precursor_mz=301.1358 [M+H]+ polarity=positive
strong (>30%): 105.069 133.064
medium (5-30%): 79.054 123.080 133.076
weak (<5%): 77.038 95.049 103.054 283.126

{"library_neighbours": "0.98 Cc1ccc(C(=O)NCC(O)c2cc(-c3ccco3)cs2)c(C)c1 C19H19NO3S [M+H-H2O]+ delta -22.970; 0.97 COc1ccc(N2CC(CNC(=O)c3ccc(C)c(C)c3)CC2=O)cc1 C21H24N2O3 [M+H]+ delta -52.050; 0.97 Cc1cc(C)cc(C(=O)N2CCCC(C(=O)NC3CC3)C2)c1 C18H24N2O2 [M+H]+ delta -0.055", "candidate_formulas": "C9H24N4O3S2 (-1.5 ppm), C15H22FO3P (-1.8 ppm), C17H20N2OS (-3.7 ppm), C9H22ClFN6S (-4.7 ppm); 19 CHNOPSFCl formulas within 5 ppm", "formula": "C17H20N2OS", "smiles": "Cc1cc(C)cc(C(=O)Nc2nc3c(s2)CC(C)CC3)c1", "instrument": "Orbitrap ID-X", "collision_energy": "NCE 60"}
